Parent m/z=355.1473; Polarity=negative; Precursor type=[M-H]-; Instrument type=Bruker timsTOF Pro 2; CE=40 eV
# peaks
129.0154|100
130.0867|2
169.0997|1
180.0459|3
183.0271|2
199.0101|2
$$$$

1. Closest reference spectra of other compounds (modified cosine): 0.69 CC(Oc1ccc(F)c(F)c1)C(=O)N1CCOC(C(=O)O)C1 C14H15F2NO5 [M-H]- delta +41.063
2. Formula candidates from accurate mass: C17H22F2N2O4 (-0.5 ppm), C12H23ClF2N6O2 (+1.9 ppm), C28H20 (-5.4 ppm), C15H21F5N2O2 (+6.3 ppm), C17H23ClF2N4 (-9.4 ppm); 69 CHNOPSFCl formulas within 10 ppm
3. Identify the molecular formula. C17H22F2N2O4
4. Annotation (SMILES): CC(Oc1cccc(F)c1F)C(=O)N1CCN(CCCC(=O)O)CC1
